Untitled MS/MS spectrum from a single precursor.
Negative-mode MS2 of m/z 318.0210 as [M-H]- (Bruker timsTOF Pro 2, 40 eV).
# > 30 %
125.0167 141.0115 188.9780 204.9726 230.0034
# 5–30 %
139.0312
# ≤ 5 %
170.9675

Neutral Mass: 319.0281
Precursor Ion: C12H13ClNO5S-
Fragments: 230.0034 C9H9ClNO2S-; 188.9780 C7H6ClO2S-; 170.9675 C7H4ClOS-; 125.0167 C7H6Cl-
Formula: C12H14ClNO5S
Rdbe: 6
Groups: carboxylic acid, sulfonamide, benzene ring, morpholine, aryl chloride
Smiles: Cc1ccc(Cl)cc1S(=O)(=O)N1CCOCC1C(=O)O
